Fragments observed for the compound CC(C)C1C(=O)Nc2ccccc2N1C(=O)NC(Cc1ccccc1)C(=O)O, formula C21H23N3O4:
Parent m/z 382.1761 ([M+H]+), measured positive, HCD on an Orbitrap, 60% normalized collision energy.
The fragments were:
- over 30%: 91.0540 [C7H7+] 107.0602 [C6H7N2+] 108.0680 [C6H8N2+] 119.0602 [C7H7N2+] 133.0396 [C7H5N2O+] 135.0553 [C7H7N2O+] 147.0553 [C8H7N2O+] 163.1231 [C10H15N2+] 234.0922
- 5 to 30%: 55.0540 [C4H7+] 57.0696 [C4H9+] 83.0489 [C5H7O+] 120.0806 [C8H10N+] 146.0966 [C10H12N+] 179.0453 [C8H7N2O3+] 189.1026 [C11H13N2O+]
